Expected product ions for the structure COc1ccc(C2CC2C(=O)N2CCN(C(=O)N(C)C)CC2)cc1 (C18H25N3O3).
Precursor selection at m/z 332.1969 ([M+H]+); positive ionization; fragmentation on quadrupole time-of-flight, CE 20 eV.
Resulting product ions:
175.0763(100.0) (C11H11O2+)
158.1296(50.3) (C7H16N3O+)
332.1975(23.0) (C18H26N3O3+)
287.1399(9.5) (C16H19N2O3+)
147.0813(9.3) (C10H11O+)
113.0715(8.3) (C5H9N2O+)
160.0529(8.0)
243.1501(4.5) (C15H19N2O+)
Ion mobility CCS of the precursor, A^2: 176.0
